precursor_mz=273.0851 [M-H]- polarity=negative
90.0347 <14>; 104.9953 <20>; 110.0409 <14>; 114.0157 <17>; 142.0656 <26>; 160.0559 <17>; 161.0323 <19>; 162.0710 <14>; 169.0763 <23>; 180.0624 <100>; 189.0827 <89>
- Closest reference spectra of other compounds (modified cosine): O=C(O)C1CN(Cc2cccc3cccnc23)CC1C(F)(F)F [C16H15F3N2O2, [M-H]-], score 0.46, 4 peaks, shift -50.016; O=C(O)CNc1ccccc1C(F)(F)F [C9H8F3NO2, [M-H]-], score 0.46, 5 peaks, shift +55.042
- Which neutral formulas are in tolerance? C10H18N4OS2 (+0.6 ppm), C12H13F3N2O2 (-2.0 ppm), C15H12F2N2O (+2.2 ppm); 15 CHNOPSFCl formulas within 5 ppm
- What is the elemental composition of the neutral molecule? C12H13F3N2O2
- Top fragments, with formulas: 189.0827 C11H10FN2-; 180.0624 C10H8F2N-; 169.0763 C11H9N2-; 161.0323 C6H4F3N2-; 142.0656 C10H8N-; 110.0409 C6H5FN-; 90.0347 C6H4N-
- Structure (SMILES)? n1cc(C(F)(F)F)ccc1N1CCC(C(=O)O)CC1
- Which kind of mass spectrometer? Orbitrap ID-X
- Collision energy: NCE 60
